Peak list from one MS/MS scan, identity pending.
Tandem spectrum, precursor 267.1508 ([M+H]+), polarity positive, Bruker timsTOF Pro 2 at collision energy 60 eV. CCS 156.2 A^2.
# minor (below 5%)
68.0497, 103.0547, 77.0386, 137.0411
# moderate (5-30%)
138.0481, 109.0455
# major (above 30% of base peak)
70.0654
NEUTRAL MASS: 266.1431
PRECURSOR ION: C14H20FN2O2+
FORMULA: C14H19FN2O2
RDBE: 6
GROUPS: amide; methoxy; secondary amine; benzene ring; pyrrolidine; aryl fluoride
SMILES: c1(CCNC(=O)C2CCCN2)ccc(F)c(OC)c1
NAME: N-[2-(4-fluoro-3-methoxyphenyl)ethyl]pyrrolidine-2-carboxamide
